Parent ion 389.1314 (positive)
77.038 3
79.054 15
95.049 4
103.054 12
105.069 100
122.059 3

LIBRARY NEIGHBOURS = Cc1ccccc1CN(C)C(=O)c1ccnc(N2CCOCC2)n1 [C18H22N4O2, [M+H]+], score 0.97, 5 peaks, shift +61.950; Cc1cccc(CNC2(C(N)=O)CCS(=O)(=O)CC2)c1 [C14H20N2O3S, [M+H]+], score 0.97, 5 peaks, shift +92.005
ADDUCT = [M+H]+
FORMULA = C23H20N2O2S
FRAGMENTS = 105.069 C8H9+; 103.054 C8H7+; 95.049 C6H7O+; 79.054 C6H7+
SMILES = Oc1ccc(-c2csc(=Nc3ccccc3)n2CCc2ccccc2)c(O)c1
INSTRUMENT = Orbitrap ID-X
COLLISION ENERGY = NCE 60%
